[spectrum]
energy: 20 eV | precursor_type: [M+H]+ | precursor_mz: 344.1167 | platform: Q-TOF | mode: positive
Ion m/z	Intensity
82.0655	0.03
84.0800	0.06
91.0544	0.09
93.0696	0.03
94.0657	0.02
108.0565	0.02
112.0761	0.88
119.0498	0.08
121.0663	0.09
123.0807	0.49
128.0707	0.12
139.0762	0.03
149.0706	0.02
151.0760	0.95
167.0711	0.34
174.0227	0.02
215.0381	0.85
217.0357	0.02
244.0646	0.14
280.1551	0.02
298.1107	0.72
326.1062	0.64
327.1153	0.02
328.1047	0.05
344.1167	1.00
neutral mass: 343.1090
precursor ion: C15H22NO6S+
formula: C15H21NO6S
rdbe: 6
smiles: COc1cc(S(=O)(=O)N2CCC(C(=O)O)CC2)c(OC)cc1C
